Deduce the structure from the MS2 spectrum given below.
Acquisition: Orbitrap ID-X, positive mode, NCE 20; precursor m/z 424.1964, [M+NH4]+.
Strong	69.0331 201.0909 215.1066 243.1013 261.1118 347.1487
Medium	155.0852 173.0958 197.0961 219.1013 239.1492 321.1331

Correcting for [M+NH4]+, the parent compound comes out at 424.1964 - 18.0338 = 406.1626 Da.
Against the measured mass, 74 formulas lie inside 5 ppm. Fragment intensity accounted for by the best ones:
C21H26O8 -0.5 ppm, 100%
C16H23N8O3P -1.2 ppm, 100%
C17H23ClN8O2 -1.7 ppm, 100%
Fragment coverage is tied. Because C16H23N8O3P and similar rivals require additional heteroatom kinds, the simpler C21H26O8 is chosen (-0.5 ppm; RDBE 9).
Fragment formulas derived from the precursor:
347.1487 C19H23O6+, loss of C2H7NO2
321.1331 C17H21O6+, loss of C4H9NO2
261.1118 C15H17O4+, loss of C6H13NO4
243.1013 C15H15O3+, loss of C6H15NO5
219.1013 C13H15O3+, loss of C8H15NO5
215.1066 C14H15O2+, loss of C7H15NO6
69.0331 C4H5O+, loss of C17H25NO7
Classify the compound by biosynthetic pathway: Terpenoids; Sesquiterpenoids
Source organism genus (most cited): Calea
Conclusion: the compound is C=C(C)C(=O)OC1C2C(=C)C(=O)OC2CC(C)C=CC(=O)C(C)(O)C1OC(C)=O, formula C21H26O8.
Stereochemical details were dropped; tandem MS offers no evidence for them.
